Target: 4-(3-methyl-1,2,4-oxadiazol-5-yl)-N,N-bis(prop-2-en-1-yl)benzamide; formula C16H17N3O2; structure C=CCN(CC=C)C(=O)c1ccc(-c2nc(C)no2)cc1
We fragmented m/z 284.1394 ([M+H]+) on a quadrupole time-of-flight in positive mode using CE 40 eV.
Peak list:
strong (>30%): 103.018 [C7H3O+] 159.056 [C9H7N2O+] 187.051 [C10H7N2O2+]
medium (5-30%): 75.023 [C6H3+] 90.034 118.029 131.061 [C8H7N2+] 132.021 146.026
weak (<5%): 74.015 [C6H2+] 83.024 [C3H3N2O+] 115.055 130.029 [C8H4NO+] 143.049 [C10H7O+]
CCS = 169.6
